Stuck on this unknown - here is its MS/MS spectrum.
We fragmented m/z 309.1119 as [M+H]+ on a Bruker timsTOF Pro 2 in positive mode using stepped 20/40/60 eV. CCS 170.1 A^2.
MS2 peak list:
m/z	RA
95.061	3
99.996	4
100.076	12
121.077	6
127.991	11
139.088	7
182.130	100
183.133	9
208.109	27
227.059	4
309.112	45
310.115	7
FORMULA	C14H17ClN4O2
SMILES	Cc1cnn(CC2CN(C(=O)c3cc(Cl)c[nH]3)CCO2)c1
